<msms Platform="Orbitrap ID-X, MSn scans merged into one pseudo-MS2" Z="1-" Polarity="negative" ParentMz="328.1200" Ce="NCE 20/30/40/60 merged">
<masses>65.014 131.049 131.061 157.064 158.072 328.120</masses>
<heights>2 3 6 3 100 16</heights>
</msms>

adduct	[M-H]-
formula	C19H15N5O
precursor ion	C19H14N5O-
fragments	158.072 C9H8N3-
rdbe	15
smiles	O=C(Nc1cccc2ncccc12)c1ccc2nc(C3CC3)cn2n1
